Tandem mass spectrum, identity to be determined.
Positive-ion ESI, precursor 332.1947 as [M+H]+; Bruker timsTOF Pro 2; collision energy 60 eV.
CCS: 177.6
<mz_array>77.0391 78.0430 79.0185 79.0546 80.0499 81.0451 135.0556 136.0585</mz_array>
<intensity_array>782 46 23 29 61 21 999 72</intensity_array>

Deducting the [M+H]+ adduct from the precursor gives 332.1947 - 1.0073 = 331.1874 Da.
Formula: C16H24F3N3O, +0.8 ppm, RDBE 5 (one of 24 candidates at 10 ppm).
Observed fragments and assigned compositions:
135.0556 C7H7N2O+, loss of C9H18F3N
80.0499 C5H6N+, loss of C11H19F3N2O
Fragment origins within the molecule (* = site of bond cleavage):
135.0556 *C(=O)c1cc(C2CC2)n(*)n1
Structure: CCCN(CC(F)(F)F)C(=O)c1cc(C2CC2)n(C(C)(C)C)n1 (C16H24F3N3O).
